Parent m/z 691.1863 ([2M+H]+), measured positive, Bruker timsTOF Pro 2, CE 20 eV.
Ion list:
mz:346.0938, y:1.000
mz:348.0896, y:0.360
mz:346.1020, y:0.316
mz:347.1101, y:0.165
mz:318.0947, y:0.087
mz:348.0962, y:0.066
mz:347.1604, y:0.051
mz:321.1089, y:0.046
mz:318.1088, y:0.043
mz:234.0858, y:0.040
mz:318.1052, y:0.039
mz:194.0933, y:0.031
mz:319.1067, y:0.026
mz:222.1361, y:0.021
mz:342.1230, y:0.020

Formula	C17H16ClN3O3
Groups	amide, lactam, benzene ring, piperazine, aryl chloride
Smiles	O=C1NCCN(C(=O)c2ncoc2C2CC2)C1c1ccccc1Cl
Name	3-(2-chlorophenyl)-4-(5-cyclopropyl-1,3-oxazole-4-carbonyl)piperazin-2-one
